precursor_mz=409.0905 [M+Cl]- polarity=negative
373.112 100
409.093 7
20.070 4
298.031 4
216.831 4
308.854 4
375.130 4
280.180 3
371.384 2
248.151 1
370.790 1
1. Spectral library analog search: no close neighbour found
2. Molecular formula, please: C17H21ClF2N2O3
3. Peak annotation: 373.112 C17H20ClF2N2O3-
4. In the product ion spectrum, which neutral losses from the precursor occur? ClH (hydrogen chloride) to 373.112
5. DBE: 7
6. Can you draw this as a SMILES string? c1c(NC(=O)CN2CCOC3CCCCC32)ccc(OC(F)F)c1Cl
7. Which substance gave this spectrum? N-[3-chloro-4-(difluoromethoxy)phenyl]-2-(octahydro-2H-1,4-benzoxazin-4-yl)acetamide
8. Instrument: Bruker timsTOF Pro 2
9. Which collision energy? 20 eV
10. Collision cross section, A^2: 272.7
